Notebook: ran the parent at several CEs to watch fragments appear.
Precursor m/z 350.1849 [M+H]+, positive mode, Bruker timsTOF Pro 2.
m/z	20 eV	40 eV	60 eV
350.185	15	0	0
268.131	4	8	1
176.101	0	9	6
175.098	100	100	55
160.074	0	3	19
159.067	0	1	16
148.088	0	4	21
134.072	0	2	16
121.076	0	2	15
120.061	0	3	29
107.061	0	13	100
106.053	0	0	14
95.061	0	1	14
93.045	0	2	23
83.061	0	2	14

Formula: C17H19N9
Smiles: Cn1ccnc1C(Nc1ncnc2c1ncn2C1CC1)c1nccn1C
